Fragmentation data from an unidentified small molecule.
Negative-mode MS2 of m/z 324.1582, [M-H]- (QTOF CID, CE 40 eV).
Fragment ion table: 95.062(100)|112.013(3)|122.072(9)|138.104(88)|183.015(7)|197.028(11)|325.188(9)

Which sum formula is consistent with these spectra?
C16H19N7O
Resolved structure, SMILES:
Cc1cc(CC(C)NC(=O)Nc2cnn(-c3ccccn3)c2)n[nH]1
